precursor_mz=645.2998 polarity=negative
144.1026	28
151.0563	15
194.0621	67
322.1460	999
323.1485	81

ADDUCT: [2M-H]-
NEUTRAL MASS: 323.1533
FORMULA: C17H22FNO4
SMILES: CCC(CC)(CNC(=O)C1COc2cc(F)ccc2C1)C(=O)O
INSTRUMENT: Bruker timsTOF Pro 2
COLLISION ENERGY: 40 eV
CCS: 241.8
